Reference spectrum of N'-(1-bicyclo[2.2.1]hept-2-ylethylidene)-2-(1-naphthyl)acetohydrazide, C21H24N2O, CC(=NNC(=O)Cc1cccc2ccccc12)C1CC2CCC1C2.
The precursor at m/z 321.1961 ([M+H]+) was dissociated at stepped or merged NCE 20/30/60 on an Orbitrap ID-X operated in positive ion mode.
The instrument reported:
**STRONG, 30-100%** 108.0807 [C7H10N+],136.1117 [C9H14N+],321.1963 [C21H25N2O+]
**MEDIUM, 5-30%** 67.0542 [C5H7+],70.0650 [C4H8N+],91.0543 [C7H7+],94.0651,95.0854 [C7H11+],141.0700 [C11H9+],186.0911 [C12H12NO+]
**WEAK, 0-5%** 93.0699 [C7H9+],110.0597 [C6H8NO+]
